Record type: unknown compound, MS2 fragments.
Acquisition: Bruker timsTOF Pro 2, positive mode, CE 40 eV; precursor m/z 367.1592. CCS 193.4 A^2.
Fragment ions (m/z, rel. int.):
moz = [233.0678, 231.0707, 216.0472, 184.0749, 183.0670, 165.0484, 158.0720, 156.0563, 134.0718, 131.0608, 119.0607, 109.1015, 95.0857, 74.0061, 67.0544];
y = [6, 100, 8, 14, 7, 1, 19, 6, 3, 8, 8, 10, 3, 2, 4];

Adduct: [M+H]+
Formula: C20H22N4OS
Smiles: CSc1nn(-c2ccccc2)c(NC(=O)CC2CC3CCC2C3)c1C#N
